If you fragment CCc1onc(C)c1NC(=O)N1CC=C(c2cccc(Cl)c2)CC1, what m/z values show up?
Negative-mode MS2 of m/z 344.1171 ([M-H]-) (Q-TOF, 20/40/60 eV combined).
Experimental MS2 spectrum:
{"mz_array": [84.0444, 111.0320, 112.0397, 124.0278, 152.0602, 192.0598, 218.0392, 245.0489, 259.0647, 260.0853, 303.0902, 344.1173],
 "intensity_array": [40, 13, 70, 4, 36, 26, 4, 100, 35, 5, 18, 23]}
